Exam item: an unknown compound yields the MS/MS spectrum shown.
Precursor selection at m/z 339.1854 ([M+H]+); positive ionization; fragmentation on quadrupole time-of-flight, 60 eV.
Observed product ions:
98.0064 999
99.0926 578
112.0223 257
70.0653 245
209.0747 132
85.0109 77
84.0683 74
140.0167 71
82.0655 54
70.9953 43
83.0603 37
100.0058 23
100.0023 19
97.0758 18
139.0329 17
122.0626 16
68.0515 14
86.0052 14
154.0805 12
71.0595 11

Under [M+H]+, neutral M equals 339.1854 - 1.0073 = 338.1781 Da.
36 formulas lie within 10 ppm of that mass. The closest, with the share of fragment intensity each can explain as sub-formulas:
C16H26N4O2S +1.4 ppm, 99%
C11H27ClN8S +3.9 ppm, 98%
C13H24F2N4O4 +4.6 ppm, 99%
C9H23FN10OS +6.0 ppm, 99%
C12H22N10S +9.3 ppm, 98%
Coverage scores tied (C16H26N4O2S, C13H24F2N4O4); formula set to C16H26N4O2S (+1.4 ppm, RDBE 6).
Explaining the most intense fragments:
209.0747 C10H13N2OS+, loss of C6H14N2O
112.0223 C5H6NS+, loss of C11H21N3O2
99.0926 C5H11N2+, loss of C11H16N2O2S
98.0064 C4H4NS+, loss of C12H23N3O2
70.0653 C4H8N+, loss of C12H19N3O2S
Parts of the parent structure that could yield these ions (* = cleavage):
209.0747 *CCN(CC*)C(=O)CCc1cncs1
112.0223 *CCc1cncs1
99.0926 *CN1CCN(*)CC1
98.0064 *Cc1cncs1
This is N-(butan-2-yl)-2-{4-[3-(1,3-thiazol-5-yl)propanoyl]piperazin-1-yl}acetamide (C16H26N4O2S): CCC(C)NC(=O)CN1CCN(C(=O)CCc2cncs2)CC1
